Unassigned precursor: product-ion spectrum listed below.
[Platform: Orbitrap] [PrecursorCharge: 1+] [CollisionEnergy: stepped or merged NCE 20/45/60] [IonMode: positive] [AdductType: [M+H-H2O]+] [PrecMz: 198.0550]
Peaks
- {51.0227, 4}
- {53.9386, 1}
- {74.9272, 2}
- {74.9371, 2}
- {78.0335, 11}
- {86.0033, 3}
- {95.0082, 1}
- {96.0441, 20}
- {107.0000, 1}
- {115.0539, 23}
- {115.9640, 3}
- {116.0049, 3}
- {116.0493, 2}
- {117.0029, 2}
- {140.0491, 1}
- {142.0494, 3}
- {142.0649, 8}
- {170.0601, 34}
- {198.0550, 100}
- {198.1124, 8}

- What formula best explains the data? C12H9NO3
- Structure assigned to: 2-(pyridin-2-yloxy)benzoic acid
- Identify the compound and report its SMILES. c1ccc(Oc2ccccc2C(=O)O)nc1
